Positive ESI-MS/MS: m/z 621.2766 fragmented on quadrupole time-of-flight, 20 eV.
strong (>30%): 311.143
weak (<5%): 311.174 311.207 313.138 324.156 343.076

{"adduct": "[2M+H]+", "formula": "C15H22N2O3S", "rdbe": "6"}
